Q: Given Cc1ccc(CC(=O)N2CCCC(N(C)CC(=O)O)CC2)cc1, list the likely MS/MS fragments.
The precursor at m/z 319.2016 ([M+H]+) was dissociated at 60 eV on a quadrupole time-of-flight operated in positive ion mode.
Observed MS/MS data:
77.039:11[C6H5+] 79.056:8[C6H7+] 81.070:3[C6H9+] 98.097:58[C6H12N+] 103.055:6[C8H7+] 105.071:100[C8H9+]
